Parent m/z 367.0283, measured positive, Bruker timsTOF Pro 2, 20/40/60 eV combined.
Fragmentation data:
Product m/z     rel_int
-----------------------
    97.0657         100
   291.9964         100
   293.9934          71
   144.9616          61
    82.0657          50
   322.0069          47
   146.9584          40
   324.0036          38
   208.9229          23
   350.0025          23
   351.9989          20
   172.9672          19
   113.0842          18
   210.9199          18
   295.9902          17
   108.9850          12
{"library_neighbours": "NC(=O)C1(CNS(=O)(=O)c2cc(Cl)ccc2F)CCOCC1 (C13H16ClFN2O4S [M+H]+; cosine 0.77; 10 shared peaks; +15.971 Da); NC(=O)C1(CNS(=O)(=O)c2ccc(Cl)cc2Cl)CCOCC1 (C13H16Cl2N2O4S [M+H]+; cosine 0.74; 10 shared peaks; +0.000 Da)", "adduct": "[M+H]+", "neutral_mass": "366.0208", "formula": "C13H16Cl2N2O4S", "fragments": "350.0025 C13H14Cl2NO4S+, 322.0069 C12H14Cl2NO3S+, 291.9964 C11H12Cl2NO2S+, 208.9229 C6H3Cl2O2S+, 113.0842 C6H11NO+, 97.0657 C6H9O+, 82.0657 C5H8N+", "smiles": "NC(=O)C1(CNS(=O)(=O)c2cc(Cl)ccc2Cl)CCOCC1"}
